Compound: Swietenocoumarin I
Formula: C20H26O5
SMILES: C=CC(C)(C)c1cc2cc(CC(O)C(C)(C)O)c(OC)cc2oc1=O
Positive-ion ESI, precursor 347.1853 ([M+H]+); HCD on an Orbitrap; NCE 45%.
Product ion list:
strong (>30%): 223.0761 [C15H11O2+] 241.0866 [C15H13O3+] 255.1023 [C16H15O3+] 259.0970 [C15H15O4+] 273.1130 [C16H17O4+] 305.1393 [C17H21O5+]
medium (5-30%): 202.0630 [C12H10O3+] 213.0919 [C14H13O2+] 215.0710 [C13H11O3+] 226.0633 [C14H10O3+] 287.1291 [C17H19O4+] 291.1238
